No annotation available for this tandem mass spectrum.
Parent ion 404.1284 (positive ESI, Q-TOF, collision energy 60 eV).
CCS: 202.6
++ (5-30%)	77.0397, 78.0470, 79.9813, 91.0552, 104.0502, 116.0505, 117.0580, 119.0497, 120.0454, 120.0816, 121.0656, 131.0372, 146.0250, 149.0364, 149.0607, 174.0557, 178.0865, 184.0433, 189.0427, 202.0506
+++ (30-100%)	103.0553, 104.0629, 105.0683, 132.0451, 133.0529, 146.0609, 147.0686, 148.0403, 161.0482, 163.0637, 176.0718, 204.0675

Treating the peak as [M+H]+ leaves a neutral of 404.1284 - 1.0073 = 403.1211 Da.
Tolerance 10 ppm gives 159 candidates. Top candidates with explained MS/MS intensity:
C19H19ClFN5O2 0.0 ppm, 100%
C18H19FN5O3P +0.4 ppm, 100%
C16H22FN3O6S -0.5 ppm, 100%
C12H21N9O3S2 +0.6 ppm, 100%
C19H21N3O5S +2.3 ppm, 100%
Tie-break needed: C19H21N3O5S = C12H21N9O3S2 on fragment coverage. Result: C19H21N3O5S (+2.3 ppm, RDBE 11).
Fragment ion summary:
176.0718 C10H10NO2+, loss of C9H12N2O3S
163.0637 C9H9NO2+, loss of C10H13N2O3S
147.0686 C9H9NO+, loss of C10H13N2O4S
104.0629 C8H8+, loss of C11H14N3O5S
103.0553 C8H7+, loss of C11H15N3O5S
Observed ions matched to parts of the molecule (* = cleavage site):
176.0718 *c1cc2cc(OC)cc(OC)c2[nH]1
147.0686 *C(=O)NC(C)c1cccc(*)c1
104.0629 *c1cccc(C(*)C)c1
103.0553 *c1cccc(C(*)C)c1
Taken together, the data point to COc1cc(OC)c2[nH]c(C(=O)NC(C)c3cccc(S(N)(=O)=O)c3)cc2c1 (C19H21N3O5S).
